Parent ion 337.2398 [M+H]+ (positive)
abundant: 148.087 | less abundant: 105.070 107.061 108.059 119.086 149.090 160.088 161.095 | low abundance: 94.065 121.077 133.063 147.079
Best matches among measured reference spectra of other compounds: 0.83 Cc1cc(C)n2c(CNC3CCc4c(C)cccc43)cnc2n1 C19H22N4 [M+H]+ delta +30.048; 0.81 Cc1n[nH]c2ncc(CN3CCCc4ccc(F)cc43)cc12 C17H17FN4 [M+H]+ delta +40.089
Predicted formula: C21H28N4
Functional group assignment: secondary amine; benzene ring; imidazole; pyrimidine
Common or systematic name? [2,2-dimethyl-1-(3-methylphenyl)propyl]({5,7-dimethylimidazo[1,2-a]pyrimidin-3-yl}methyl)amine
Top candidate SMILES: Cc1cccc(C(NCc2cnc3nc(C)cc(C)n23)C(C)(C)C)c1
Which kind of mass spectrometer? Bruker timsTOF Pro 2
CE: 60 eV
Collision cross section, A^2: 177.6
